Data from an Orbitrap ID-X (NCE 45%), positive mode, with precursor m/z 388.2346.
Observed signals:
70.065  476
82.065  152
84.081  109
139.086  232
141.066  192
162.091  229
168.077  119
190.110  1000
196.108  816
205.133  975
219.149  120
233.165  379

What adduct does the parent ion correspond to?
[M+H]+
What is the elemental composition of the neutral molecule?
C20H29N5O3
Putative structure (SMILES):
COc1ccccc1N1CCN(CCCNc2cc(=O)n(C)c(=O)n2C)CC1
Name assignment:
urapidil
